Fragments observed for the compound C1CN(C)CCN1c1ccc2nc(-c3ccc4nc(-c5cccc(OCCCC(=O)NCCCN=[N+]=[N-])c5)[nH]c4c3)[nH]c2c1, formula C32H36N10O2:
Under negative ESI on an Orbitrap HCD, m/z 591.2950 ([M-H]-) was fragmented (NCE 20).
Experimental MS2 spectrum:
Ion m/z,Relative intensity,Ion
423.193,0.06,C25H23N6O-
491.219,0.04,C29H27N6O2-
508.246,0.16,C29H30N7O2-
563.288,0.09,
591.294,1.00,C32H35N10O2-
